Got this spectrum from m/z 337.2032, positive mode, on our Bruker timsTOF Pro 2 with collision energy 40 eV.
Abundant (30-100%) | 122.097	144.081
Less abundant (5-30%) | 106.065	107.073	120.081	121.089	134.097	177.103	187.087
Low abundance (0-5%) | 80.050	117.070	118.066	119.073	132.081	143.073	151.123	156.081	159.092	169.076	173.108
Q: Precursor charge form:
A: [M+H]+
Q: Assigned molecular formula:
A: C20H24N4O
Q: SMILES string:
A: CC(C)(CNC(=O)NCCc1cccc2[nH]ccc12)c1ccncc1
